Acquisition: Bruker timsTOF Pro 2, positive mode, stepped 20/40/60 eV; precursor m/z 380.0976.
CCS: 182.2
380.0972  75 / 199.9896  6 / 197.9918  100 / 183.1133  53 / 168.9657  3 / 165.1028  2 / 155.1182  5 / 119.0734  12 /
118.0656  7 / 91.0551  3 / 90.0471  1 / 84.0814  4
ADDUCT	[M+H]+
FORMULA	C17H22BrN3O2
GROUPS	amide; lactam; primary amine; benzene ring; pyrrolidine; aryl bromide
SMILES	NCC1CCN(C(=O)C2CC(=O)N(c3ccc(Br)c(C)c3)C2)C1
